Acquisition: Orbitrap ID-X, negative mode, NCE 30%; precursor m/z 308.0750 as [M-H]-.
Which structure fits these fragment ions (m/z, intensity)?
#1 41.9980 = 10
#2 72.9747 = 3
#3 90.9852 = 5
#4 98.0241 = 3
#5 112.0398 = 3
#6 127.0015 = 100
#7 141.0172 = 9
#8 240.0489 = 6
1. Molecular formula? C15H16FNO3S
2. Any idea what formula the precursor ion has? C15H15FNO3S-
3. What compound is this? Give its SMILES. CC(O)(CNC(=O)CSc1ccc(F)cc1)c1ccco1
